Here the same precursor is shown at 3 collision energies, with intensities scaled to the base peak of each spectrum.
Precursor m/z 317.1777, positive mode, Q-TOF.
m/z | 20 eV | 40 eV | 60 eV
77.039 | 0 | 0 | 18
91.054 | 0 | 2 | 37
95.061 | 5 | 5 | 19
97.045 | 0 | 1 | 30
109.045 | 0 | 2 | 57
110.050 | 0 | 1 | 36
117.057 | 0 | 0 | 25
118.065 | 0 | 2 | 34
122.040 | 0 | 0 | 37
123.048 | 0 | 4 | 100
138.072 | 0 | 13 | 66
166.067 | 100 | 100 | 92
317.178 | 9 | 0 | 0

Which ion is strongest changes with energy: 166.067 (C9H9FNO+) at the low end, 123.048 (C7H6FN+) at the high end.
What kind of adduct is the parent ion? [M+H]+
Product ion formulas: 166.067 C9H9FNO+, 138.072 C8H9FN+, 123.048 C7H6FN+, 122.040 C7H5FN+, 118.065 C8H8N+, 109.045 C7H6F+, 97.045 C6H6F+, 95.061 C5H7N2+
Provide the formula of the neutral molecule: C17H21FN4O
Canonical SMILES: CN(C)c1ccc(C(=O)N(Cc2nccn2C)C2CC2)cc1F
